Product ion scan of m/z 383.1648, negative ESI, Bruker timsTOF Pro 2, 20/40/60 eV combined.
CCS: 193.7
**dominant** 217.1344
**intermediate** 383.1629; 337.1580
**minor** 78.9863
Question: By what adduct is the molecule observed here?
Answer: [M+HCOO]-
Question: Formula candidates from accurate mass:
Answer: C17H26N2O3S (+0.5 ppm), C15H28F2N2S2 (+1.2 ppm), C15H28FO5P (+2.2 ppm), C9H22F4N6O3 (-7.0 ppm), C14H28Cl2N4O (+7.6 ppm); 42 CHNOPSFCl formulas within 10 ppm
Question: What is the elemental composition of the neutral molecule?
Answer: C17H26N2O3S
Question: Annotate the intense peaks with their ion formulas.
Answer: 337.1580 C17H25N2O3S-; 217.1344 C13H17N2O-
Question: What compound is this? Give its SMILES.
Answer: CCS(=O)(=O)CCNC(=O)NC(C)c1ccc2c(c1)CCCC2
